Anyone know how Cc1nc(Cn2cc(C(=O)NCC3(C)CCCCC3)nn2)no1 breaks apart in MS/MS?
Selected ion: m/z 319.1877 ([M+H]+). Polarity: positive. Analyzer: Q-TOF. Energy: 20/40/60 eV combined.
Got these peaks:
319.189 (16, C15H23N6O2+), 249.172 (100), 207.150 (17), 164.046 (55), 128.144 (34, C8H18N+), 111.117 (16, C8H15+), 97.040 (28, C4H5N2O+), 96.056 (17)
